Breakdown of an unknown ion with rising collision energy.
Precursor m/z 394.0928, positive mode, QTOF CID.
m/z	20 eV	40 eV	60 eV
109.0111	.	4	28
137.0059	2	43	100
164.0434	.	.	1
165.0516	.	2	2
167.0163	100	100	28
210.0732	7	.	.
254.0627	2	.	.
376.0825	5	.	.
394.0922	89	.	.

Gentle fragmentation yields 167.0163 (C8H7O2S+) as the main ion, while stronger fragmentation makes 137.0059 (C7H5OS+) the main ion.
How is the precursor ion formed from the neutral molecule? [M+H]+
Write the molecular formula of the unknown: C19H17F2NO4S
Best-matching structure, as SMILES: O=C(O)C1CN(C(=O)c2cc3c(s2)CCOC3)CC1c1ccc(F)cc1F
Known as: (3R,4S)-4-(2,4-difluorophenyl)-1-{4H,6H,7H-thieno[3,2-c]pyran-2-carbonyl}pyrrolidine-3-carboxylic acid
